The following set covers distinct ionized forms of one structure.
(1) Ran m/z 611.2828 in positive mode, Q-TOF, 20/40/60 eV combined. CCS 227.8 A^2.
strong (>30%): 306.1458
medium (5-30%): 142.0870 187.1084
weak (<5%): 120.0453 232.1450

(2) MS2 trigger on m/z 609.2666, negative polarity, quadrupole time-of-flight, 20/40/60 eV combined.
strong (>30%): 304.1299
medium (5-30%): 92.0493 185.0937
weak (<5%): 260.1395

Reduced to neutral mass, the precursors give 305.1378 from 611.2828 as [2M+H]+, 305.1369 from 609.2666 as [2M-H]-.
1. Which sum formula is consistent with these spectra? C15H19N3O4
2. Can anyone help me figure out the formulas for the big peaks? from the [2M+H]+ precursor, 306.1458 C15H20N3O4+; 232.1450 C13H18N3O+; 187.1084 C8H15N2O3+; 142.0870 C7H12NO2+; 120.0453 C7H6NO+
3. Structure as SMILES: C1(=O)C(NC(=O)Cc2cccnc2)CCCCN1CC(=O)O
